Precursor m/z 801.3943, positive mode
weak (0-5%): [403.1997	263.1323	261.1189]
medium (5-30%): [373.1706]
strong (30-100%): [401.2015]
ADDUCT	[2M+H]+
NEUTRAL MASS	400.1933
FORMULA	C21H28N4O2S
SMILES	CCN(CC)c1ccc(-c2nnc(SCC3CC4(CCC4)C(=O)O3)n2C)cc1
INSTRUMENT	Bruker timsTOF Pro 2
COLLISION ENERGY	60 eV
CCS	280.3
